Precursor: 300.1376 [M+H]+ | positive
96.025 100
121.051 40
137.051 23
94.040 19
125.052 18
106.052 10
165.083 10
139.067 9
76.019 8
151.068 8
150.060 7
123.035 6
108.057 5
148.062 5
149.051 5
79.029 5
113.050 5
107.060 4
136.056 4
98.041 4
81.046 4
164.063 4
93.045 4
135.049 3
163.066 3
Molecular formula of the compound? C14H14FN7
Which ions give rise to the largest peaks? 137.051 C7H6FN2+, 121.051 C5H5N4+, 96.025 C5H3FN+
Suggested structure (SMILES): Fc1ccc(N2CCN(c3ccc4nncn4n3)CC2)nc1
Compound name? 1-(5-fluoropyridin-2-yl)-4-{[1,2,4]triazolo[4,3-b]pyridazin-6-yl}piperazine
Which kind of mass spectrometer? Bruker timsTOF Pro 2
Collision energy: 60 eV
CCS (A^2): 172.4
